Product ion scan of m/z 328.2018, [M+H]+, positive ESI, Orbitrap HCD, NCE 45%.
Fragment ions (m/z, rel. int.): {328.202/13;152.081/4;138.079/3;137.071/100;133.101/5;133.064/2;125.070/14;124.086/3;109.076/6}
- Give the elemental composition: C19H25N3O2
- Resolved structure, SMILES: CC(C)c1ccc(CCC(=O)NCc2cnc3n2CCOC3)cc1
